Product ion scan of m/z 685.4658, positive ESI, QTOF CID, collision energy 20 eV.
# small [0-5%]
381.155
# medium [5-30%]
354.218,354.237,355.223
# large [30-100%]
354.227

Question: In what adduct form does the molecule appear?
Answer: [2M+Na]+
Question: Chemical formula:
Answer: C18H29N5O
